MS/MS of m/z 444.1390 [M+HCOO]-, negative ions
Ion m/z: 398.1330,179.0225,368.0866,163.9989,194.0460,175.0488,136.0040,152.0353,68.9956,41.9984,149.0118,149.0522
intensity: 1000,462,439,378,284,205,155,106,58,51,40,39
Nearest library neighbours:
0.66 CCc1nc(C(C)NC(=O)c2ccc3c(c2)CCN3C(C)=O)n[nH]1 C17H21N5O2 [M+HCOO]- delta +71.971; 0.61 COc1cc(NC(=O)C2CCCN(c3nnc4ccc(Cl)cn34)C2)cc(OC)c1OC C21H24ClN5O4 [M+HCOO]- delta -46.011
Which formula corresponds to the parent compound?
C18H20F3N3O4
Annotate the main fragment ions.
398.1330 C18H19F3N3O4-, 368.0866 C16H13F3N3O4-, 194.0460 C9H8NO4-, 175.0488 C7H6F3N2-, 68.9956 CF3-
Structural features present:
amide, methoxy, benzene ring, pyrazole, trifluoromethyl
Structure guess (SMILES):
COc1cc(NC(=O)Cn2nc(C(F)(F)F)c3c2CCC3)cc(OC)c1OC
Instrument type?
Orbitrap ID-X, MSn scans merged into one pseudo-MS2
Collision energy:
merged NCE 15/20/40/60
